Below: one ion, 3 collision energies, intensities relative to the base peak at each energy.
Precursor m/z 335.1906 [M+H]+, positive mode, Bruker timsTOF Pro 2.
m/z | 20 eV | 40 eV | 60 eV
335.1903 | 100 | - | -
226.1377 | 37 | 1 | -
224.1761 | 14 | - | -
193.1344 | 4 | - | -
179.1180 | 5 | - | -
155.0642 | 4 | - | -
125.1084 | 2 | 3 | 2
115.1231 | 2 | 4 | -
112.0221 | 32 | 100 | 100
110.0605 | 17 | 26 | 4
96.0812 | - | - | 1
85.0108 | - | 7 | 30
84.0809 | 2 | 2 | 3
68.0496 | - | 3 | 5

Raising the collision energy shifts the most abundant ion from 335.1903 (C17H27N4OS+) to 112.0221 (C5H6NS+).
1. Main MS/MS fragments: 226.1377 C11H20N3S+, 224.1761 C12H22N3O+, 112.0221 C5H6NS+, 110.0605 C6H8NO+
2. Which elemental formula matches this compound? C17H26N4OS
3. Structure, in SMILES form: Cc1ncsc1CN(C)CC1CCN(Cc2c(C)noc2C)C1
